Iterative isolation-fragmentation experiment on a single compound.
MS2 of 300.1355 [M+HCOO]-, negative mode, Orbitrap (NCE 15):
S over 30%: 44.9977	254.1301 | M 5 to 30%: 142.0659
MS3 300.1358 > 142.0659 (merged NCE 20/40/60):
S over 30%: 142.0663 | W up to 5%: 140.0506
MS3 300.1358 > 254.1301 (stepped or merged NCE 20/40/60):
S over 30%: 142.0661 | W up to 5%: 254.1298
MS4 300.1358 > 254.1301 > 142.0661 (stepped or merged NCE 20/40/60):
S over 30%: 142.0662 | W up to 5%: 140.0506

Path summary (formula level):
C16H18N3O3- -(C6H10N2O3)-> C10H8N-
C16H18N3O3- -(CH2O2)-> C15H16N3O- -(C5H8N2O)-> C10H8N-
Question: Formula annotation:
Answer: C15H17N3O
Question: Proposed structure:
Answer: c1ccc2c(NC(=O)NC3CCNC3)cccc2c1
